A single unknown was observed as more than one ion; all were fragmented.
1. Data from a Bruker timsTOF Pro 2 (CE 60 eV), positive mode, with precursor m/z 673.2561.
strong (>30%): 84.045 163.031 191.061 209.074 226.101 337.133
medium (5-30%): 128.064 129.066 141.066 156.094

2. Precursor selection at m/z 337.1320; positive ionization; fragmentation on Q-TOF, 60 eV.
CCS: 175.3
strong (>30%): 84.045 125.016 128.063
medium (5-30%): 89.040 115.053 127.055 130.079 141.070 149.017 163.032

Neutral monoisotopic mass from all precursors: 336.1244 from 673.2561 as [2M+H]+; 336.1247 from 337.1320 as [M+H]+.
Question: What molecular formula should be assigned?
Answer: C17H21ClN2O3
Question: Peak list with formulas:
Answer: from the [2M+H]+ precursor, 226.101 C12H17ClNO+; 209.074 C12H14ClO+; 163.031 C10H8Cl+; 141.066 C6H9N2O2+; 84.045 C4H6NO+
Question: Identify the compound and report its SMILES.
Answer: O=C1CCC(C(=O)NCC2(c3cccc(Cl)c3)CCOCC2)N1
